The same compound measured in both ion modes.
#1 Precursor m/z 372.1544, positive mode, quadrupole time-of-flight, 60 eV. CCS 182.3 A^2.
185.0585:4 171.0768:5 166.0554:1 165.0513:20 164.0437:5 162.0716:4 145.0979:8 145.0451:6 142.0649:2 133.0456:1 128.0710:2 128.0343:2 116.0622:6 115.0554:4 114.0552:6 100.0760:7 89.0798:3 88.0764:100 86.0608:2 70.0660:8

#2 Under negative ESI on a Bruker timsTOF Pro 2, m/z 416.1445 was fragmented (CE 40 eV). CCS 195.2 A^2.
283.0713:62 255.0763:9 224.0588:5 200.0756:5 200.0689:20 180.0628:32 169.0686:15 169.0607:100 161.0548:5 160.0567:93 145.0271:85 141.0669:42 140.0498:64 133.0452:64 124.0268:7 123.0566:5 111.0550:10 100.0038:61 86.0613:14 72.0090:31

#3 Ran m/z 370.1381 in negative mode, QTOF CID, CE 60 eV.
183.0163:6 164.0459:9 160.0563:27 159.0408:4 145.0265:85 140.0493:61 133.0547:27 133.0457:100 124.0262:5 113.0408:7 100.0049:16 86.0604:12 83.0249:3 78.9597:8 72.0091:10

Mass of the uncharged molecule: 371.1471 from 372.1544 as [M+H]+, 371.1463 from 416.1445 as [M+HCOO]-, 371.1454 from 370.1381 as [M-H]-.
What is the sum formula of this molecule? C17H20F3N3O3
What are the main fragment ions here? from the [M+HCOO]- precursor, 169.0607 C7H9N2O3-; 160.0567 C10H7FN-; 145.0271 C7H4F3-; 140.0498 C10H6N-; 133.0452 C9H6F-
In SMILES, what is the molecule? O=C(NCC(=O)N1CCOCC1)NC1CC1c1ccccc1C(F)(F)F
Title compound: 1-[2-(morpholin-4-yl)-2-oxoethyl]-3-{2-[2-(trifluoromethyl)phenyl]cyclopropyl}urea
